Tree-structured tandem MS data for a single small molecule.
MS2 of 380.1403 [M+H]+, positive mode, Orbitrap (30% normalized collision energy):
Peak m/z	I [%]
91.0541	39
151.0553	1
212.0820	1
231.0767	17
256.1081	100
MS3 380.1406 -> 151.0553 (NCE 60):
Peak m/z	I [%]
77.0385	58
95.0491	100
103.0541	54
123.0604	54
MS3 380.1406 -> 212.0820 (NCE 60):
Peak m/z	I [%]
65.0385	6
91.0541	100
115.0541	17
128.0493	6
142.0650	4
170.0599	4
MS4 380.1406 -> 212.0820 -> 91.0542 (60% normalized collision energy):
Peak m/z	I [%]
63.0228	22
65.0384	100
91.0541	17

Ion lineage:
C21H19FN3O3+ -(C12H11N3O2)-> C9H8FO+
C21H19FN3O3+ -(C9H9FO2)-> C12H10N3O+ -(C5H3N3O)-> C7H7+
1. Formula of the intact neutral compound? C21H18FN3O3
2. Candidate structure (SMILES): O=C(c1cnc(OCc2ccccc2)cn1)N1CCOc2cccc(F)c2C1
